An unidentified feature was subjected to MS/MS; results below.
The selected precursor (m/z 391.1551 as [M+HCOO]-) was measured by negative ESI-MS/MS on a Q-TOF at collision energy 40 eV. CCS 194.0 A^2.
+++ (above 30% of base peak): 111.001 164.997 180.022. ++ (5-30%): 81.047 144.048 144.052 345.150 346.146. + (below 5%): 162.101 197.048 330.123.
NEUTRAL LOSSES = CH2O2 (formic acid from the adduct) to 345.150
FORMULA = C18H23ClN4O
SMILES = CC(NC(=O)N1CCC(c2cncn2C)CC1)c1ccc(Cl)cc1
